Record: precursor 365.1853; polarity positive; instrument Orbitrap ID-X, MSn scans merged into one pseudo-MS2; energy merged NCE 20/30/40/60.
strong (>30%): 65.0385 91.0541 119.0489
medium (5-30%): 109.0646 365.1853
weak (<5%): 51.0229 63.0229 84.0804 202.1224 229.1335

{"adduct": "[M+H]+", "neutral_mass": "364.1787", "formula": "C22H24N2O3", "fragments": "119.0489 C8H7O+, 91.0541 C7H7+, 65.0385 C5H5+", "diagnostic_ions": "91.0541 = benzyl/tropylium", "smiles": "Cc1ccc(C(=O)N2CCC(NC(=O)C3Cc4ccccc4O3)CC2)cc1"}
